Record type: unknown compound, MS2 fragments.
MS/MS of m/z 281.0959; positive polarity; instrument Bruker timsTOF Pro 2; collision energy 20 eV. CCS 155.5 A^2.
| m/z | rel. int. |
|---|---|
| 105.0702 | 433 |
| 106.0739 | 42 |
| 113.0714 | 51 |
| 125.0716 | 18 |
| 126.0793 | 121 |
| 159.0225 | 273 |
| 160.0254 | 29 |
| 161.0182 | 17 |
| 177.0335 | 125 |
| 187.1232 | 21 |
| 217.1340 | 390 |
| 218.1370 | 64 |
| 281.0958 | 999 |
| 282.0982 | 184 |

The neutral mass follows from [M+H]+ as 281.0959 - 1.0073 = 280.0886 Da.
The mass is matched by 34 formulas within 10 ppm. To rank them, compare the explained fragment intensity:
C13H16N2O3S +1.6 ppm, 83%
C7H17N6O2PS +5.3 ppm, 76%
C10H17FN2O4S -2.4 ppm, 61%
C8H11F3N6O2 -3.3 ppm, 60%
C11H10F2N6O +0.7 ppm, 59%
C13H16N2O3S was retained as the molecular formula: +1.6 ppm, RDBE 7, best fragment agreement.
Fragment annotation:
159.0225 C5H7N2O2S+, loss of C8H10O
113.0714 C5H9N2O+, loss of C8H8O2S
105.0702 C8H9+, loss of C5H8N2O3S
For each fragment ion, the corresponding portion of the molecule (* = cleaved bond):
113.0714 *c1ncc(CO)n1C
105.0702 *CCc1ccccc1
Identified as Cn1c(CO)cnc1S(=O)(=O)CCc1ccccc1 (molecular formula C13H16N2O3S).
